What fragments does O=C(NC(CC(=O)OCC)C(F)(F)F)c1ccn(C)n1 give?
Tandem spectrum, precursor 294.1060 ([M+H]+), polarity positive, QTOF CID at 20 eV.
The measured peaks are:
# MINOR, ≤ 5 %
294.1063 [C11H15F3N3O3+], 206.0538 [C7H7F3N3O+], 126.0666 [C5H8N3O+]
# DOMINANT, > 30 %
248.0645 [C9H9F3N3O2+], 109.0402 [C5H5N2O+]
